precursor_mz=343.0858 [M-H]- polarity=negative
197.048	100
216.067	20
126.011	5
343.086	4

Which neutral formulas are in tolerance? C18H17ClN2O3 (+0.9 ppm), C11H17ClN8OS (-1.1 ppm), C16H19ClF2N2S (+1.5 ppm), C12H12N10OS (+4.2 ppm), C13H15ClF2N6O (-9.6 ppm); 91 CHNOPSFCl formulas within 10 ppm. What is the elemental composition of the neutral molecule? C18H17ClN2O3. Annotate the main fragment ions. 216.067 C12H10NO3-, 197.048 C9H10ClN2O-, 126.011 C6H5ClN-. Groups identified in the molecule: amide; benzene ring; aryl chloride. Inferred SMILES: CN(CC(=O)Nc1ccccc1Cl)C(=O)C1COc2ccccc21. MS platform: Bruker timsTOF Pro 2. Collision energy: 20 eV. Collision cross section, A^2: 181.4.
